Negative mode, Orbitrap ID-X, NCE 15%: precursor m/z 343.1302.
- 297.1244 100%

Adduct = [M+HCOO]-
Formula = C17H18N2O3
Fragments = 297.1244 C17H17N2O3-
Neutral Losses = CH2O2 (formic acid from the adduct) to 297.1244
Smiles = c1c(C(=O)NC2CC(C)(C)Oc3ccccc32)cc[nH]c1=O
